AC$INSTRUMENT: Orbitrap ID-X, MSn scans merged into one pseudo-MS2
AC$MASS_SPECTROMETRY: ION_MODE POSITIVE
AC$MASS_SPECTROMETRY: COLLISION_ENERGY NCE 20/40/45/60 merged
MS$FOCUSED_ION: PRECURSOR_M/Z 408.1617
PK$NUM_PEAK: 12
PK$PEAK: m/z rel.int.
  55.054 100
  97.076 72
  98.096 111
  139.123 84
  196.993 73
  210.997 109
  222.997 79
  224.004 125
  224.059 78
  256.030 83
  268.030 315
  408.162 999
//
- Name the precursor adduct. [M+H]+
- What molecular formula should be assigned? C19H26ClN5OS
- SMILES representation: Clc1nc(N2CCOCC2)c2sc(CN3CCN(CC4CC4)CC3)cc2n1
